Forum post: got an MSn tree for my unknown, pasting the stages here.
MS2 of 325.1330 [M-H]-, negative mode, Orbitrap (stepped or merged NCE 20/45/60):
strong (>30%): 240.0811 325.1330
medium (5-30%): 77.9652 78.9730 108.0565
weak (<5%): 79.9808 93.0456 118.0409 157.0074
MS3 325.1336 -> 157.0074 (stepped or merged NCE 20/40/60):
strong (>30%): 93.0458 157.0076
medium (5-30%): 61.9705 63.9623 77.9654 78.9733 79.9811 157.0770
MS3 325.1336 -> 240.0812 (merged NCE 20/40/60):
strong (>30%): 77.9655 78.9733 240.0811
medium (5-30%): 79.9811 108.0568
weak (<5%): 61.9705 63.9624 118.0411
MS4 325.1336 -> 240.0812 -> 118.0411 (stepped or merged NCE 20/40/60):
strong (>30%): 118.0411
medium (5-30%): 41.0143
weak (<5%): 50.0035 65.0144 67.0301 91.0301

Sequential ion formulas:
C14H21N4O3S- -(C9H16N2O)-> C5H5N2O2S-
C14H21N4O3S- -(C4H7NO)-> C10H14N3O2S-
Provide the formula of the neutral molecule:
C14H22N4O3S
Give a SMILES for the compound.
CC(C)NC(=O)NS(=O)(=O)c1cnccc1N1CCCCC1
